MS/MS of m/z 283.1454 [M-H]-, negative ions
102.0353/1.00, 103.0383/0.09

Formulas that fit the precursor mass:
C17H20N2O2 (+0.7 ppm), C9H24N4O4S (+3.0 ppm), C7H21FN8OS (-5.7 ppm), C9H25ClN6S (-8.2 ppm), C10H25N2O5P (+9.0 ppm); 24 CHNOPSFCl formulas within 10 ppm
Molecular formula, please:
C17H20N2O2
How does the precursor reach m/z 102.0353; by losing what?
C10H15NO2
Functional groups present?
amide; nitrile; benzene ring
Inferred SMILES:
N#Cc1cccc(C(=O)NCC2CCOC3(CCC3)C2)c1
Which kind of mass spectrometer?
Bruker timsTOF Pro 2
Which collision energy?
40 eV
Collision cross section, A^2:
175.2
